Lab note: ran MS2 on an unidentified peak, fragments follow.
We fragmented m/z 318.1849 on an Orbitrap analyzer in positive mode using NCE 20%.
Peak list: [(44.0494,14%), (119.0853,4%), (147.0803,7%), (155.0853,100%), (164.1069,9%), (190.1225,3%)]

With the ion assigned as [M+H]+, the free molecule has mass 318.1849 - 1.0073 = 317.1776.
My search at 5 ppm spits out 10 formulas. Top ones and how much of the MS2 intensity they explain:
C22H23NO -1.1 ppm, 100%
C9H22F3N7O2 -3.4 ppm, 97%
C19H24FNO2 -4.7 ppm, 100%
Rather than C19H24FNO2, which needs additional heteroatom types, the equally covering C22H23NO is selected (-1.1 ppm, RDBE 12).
Annotated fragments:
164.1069 C10H14NO+, loss of C12H10
155.0853 C12H11+, loss of C10H13NO
147.0803 C10H11O+, loss of C12H13N
119.0853 C9H11+, loss of C13H13NO
44.0494 C2H6N+, loss of C20H18O
Fragmentation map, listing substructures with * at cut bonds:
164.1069 *NC(=O)CCc1cccc(C)c1
155.0853 *C(C)c1cccc2ccccc12
147.0803 *C(=O)CCc1cccc(C)c1
119.0853 *CCc1cccc(C)c1
We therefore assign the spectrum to Cc1cccc(CCC(=O)NC(C)c2cccc3ccccc23)c1, a compound of formula C22H23NO.
Stereochemistry: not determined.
